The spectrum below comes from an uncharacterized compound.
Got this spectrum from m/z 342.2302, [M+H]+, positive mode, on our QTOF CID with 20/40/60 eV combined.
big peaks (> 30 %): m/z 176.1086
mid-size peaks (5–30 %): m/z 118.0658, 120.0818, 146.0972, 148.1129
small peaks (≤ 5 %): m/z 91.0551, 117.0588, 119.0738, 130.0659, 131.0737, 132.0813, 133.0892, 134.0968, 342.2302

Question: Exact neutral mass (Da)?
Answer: 341.2216
Question: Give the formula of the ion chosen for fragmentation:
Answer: C19H28N5O+
Question: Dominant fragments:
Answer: 176.1086 C11H14NO+, 148.1129 C10H14N+, 146.0972 C10H12N+, 120.0818 C8H10N+, 118.0658 C8H8N+
Question: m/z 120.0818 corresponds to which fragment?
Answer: C8H10N+
Question: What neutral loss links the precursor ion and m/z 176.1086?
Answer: C8H14N4
Question: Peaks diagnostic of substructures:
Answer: 91.0551 = benzyl/tropylium
Question: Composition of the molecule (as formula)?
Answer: C19H27N5O
Question: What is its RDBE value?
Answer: 9
Question: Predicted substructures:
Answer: secondary amine, aniline nitrogen, benzene ring, morpholine
Question: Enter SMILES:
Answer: C1CN(c2ccccc2CNC2CCc3nc(CC)nn3C2)CCO1
